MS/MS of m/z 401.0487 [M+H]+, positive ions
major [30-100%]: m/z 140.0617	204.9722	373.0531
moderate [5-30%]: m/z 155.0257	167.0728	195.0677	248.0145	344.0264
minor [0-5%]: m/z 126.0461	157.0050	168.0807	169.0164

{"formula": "C15H14ClFN4O4S", "fragments": "373.0531 C14H15ClFN4O3S+; 344.0264 C13H12ClFN3O3S+; 248.0145 C9H11ClNO3S+; 204.9722 C7H6ClO3S+; 195.0677 C8H8FN4O+; 167.0728 C7H8FN4+; 140.0617 C6H7FN3+; 126.0461 C5H5FN3+", "smiles": "COc1ccc(S(=O)(=O)N2CCN(c3ncc(F)cn3)C(=O)C2)cc1Cl", "instrument": "Orbitrap ID-X", "collision_energy": "30% (normalized)"}
